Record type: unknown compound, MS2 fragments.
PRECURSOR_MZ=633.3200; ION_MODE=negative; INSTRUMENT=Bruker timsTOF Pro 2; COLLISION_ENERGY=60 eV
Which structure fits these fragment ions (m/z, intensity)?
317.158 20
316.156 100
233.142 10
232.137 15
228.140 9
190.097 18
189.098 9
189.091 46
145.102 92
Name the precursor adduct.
[2M-H]-
Give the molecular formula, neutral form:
C18H23NO4
Calculate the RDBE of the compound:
8
Which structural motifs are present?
carboxylic acid, amide, benzene ring, morpholine
Deduced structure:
CC1(C(=O)N2CCOC(CC(=O)O)C2)CCCc2ccccc21
